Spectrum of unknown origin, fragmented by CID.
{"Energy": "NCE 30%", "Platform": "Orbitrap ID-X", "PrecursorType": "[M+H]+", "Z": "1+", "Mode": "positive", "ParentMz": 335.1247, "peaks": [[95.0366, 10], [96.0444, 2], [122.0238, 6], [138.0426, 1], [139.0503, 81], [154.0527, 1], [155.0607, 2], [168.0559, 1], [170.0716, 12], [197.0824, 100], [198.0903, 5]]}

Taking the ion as [M+H]+, the neutral mass is 335.1247 - 1.0073 = 334.1174 Da.
Against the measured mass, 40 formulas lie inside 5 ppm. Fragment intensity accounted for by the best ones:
C13H19FN2O7 -0.6 ppm, 92%
C17H14N6O2 -1.2 ppm, 100%
C9H16ClFN10O -2.1 ppm, 100%
C14H23FN2O2S2 -3.2 ppm, 92%
C14H15FN6O3 -4.6 ppm, 100%
Parsimony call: C17H14N6O2 (-1.2 ppm, RDBE 14) beats C14H15FN6O3, which covers the fragments equally but needs more heteroatom kinds.
Explaining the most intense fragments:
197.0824 C11H9N4+, loss of C6H6N2O2
139.0503 C6H7N2O2+, loss of C11H8N4
122.0238 C6H4NO2+, loss of C11H11N5
95.0366 C5H5NO+, loss of C12H10N5O
Give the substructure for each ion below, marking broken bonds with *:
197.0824 *c1[nH]nc2c1c(-c1ccccc1)nn2C
139.0503 *NC(=O)c1cncc(O)c1
122.0238 *C(=O)c1cncc(O)c1
95.0366 *c1cncc(O)c1
In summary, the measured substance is Cn1nc(-c2ccccc2)c2c(NC(=O)c3cncc(O)c3)[nH]nc21, of composition C17H14N6O2.
